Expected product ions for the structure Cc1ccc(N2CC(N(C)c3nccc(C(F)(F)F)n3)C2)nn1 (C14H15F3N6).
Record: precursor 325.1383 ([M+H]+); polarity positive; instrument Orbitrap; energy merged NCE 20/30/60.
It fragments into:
major (> 30 %)	148.087, 325.138
moderate (5–30 %)	202.059, 216.074, 121.076
minor (≤ 5 %)	80.049, 93.044, 107.060, 95.060, 133.063, 147.079, 94.065
